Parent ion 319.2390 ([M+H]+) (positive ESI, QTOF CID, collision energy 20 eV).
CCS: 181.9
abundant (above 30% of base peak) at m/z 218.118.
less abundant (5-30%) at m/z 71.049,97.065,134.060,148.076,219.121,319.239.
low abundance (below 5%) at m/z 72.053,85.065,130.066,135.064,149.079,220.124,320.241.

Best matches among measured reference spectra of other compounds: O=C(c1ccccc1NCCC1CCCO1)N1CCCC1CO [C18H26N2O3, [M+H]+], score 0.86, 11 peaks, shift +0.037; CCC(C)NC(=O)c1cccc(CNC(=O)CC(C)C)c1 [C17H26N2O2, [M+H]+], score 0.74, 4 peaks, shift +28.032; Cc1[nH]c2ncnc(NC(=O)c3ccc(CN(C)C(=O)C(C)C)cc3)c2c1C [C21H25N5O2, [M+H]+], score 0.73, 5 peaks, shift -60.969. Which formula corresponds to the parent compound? C19H30N2O2. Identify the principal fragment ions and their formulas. 218.118 C13H16NO2+, 148.076 C9H10NO+, 134.060 C8H8NO+, 97.065 C6H9O+, 71.049 C4H7O+. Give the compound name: 2-{[2-(oxolan-2-yl)ethyl]amino}-N-(propan-2-yl)-N-propylbenzamide. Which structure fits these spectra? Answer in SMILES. CCCN(C(=O)c1ccccc1NCCC1CCCO1)C(C)C.
